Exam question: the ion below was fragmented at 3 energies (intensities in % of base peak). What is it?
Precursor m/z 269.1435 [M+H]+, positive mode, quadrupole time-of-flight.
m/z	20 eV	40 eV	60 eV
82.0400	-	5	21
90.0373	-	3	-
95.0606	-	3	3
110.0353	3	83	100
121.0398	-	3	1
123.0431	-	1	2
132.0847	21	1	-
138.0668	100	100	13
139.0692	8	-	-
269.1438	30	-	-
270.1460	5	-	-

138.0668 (C6H8N3O+) is most intense at low collision energy but is overtaken by 110.0353 (C4H4N3O+) at high collision energy.
1. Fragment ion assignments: 138.0668 C6H8N3O+; 132.0847 C6H14NS+; 110.0353 C4H4N3O+; 82.0400 C3H4N3+
2. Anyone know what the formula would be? C12H20N4OS
3. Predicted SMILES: CCn1cc(NC(=O)N2CC(C)SC(C)C2)cn1
